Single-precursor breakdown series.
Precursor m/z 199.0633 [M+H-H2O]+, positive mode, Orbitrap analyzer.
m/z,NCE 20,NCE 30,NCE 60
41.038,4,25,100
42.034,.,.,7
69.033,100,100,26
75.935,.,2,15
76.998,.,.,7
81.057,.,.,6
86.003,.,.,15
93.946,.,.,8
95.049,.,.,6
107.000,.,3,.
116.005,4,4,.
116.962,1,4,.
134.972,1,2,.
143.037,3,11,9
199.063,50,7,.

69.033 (C4H5O+) dominates at low energy and 41.038 (C3H5+) at high energy.
{"fragments": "143.037 C6H8ClN2+, 69.033 C4H5O+, 41.038 C3H5+", "formula": "C9H13ClN2O2", "smiles": "Cc1nn(CC(C)C(=O)O)c(C)c1Cl", "name": "3-(4-chloro-3,5-dimethyl-1H-pyrazol-1-yl)-2-methylpropanoic acid"}
